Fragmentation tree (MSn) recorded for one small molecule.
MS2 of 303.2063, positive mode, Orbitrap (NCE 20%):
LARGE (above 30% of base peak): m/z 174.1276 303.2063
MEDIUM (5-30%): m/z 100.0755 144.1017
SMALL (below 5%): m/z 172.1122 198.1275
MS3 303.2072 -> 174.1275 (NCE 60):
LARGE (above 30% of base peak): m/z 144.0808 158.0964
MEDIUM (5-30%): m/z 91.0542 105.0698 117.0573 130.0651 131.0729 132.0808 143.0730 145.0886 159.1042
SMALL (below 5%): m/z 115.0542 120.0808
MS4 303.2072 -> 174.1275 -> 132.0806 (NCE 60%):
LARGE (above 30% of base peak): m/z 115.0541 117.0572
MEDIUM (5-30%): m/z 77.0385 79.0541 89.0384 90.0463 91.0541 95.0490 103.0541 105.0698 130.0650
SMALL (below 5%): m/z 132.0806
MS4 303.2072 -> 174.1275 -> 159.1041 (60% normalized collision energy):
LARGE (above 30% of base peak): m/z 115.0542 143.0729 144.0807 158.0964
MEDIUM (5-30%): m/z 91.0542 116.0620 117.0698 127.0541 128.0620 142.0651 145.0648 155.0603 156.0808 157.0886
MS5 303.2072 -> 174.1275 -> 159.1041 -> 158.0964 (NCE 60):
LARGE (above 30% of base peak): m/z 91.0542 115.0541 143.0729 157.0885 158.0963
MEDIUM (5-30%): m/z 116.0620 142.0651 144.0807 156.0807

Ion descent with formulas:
C18H27N2O2+ -(C6H11NO2)-> C12H16N+ -(C3H6)-> C9H10N+
C18H27N2O2+ -(C6H11NO2)-> C12H16N+ -(CH3)-> C11H13N+ -(H)-> C11H12N+
- What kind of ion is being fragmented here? [M+H]+
- Give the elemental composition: C18H26N2O2
- SMILES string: Cc1ccc2c(c1)c(C)c(C)n2CC(O)CN1CCOCC1
- Title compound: 1-(4-morpholinyl)-3-(2,3,5-trimethyl-1H-indol-1-yl)-2-propanol
